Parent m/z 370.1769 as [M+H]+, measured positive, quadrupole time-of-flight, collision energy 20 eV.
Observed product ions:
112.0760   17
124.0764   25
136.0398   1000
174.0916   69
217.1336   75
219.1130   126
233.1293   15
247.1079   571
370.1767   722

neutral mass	369.1689
formula	C20H23N3O4
name	N-(2-methoxyphenyl)-1-(6-methoxypyridine-3-carbonyl)piperidine-4-carboxamide
smiles	COc1ccc(C(=O)N2CCC(C(=O)Nc3ccccc3OC)CC2)cn1
